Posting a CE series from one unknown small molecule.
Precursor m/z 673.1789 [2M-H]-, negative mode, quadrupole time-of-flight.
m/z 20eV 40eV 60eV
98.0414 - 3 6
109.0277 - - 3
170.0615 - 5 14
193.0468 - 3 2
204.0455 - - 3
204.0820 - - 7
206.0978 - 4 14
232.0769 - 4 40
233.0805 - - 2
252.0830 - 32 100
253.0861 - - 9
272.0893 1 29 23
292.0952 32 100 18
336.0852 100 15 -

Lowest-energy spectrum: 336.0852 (C17H13F3NO3-) on top. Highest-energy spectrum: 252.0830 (C16H11FNO-) on top.
{"fragments": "336.0852 C17H13F3NO3-, 292.0952 C16H13F3NO-, 272.0893 C16H12F2NO-, 252.0830 C16H11FNO-, 232.0769 C16H10NO-, 206.0978 C15H12N-, 170.0615 C11H8NO-", "formula": "C17H14F3NO3", "smiles": "O=C(c1ccc2ccccc2c1)N1CCC(C(=O)O)(C(F)(F)F)C1"}
